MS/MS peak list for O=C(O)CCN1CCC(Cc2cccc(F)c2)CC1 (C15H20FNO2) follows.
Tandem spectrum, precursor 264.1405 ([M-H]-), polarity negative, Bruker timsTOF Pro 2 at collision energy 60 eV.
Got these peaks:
m/z  Int.  ion
89.0399  215  C7H5-
109.0461  741  C7H6F-
115.0549  110  C9H7-
133.0458  540  C9H6F-
135.0614  999  C9H8F-
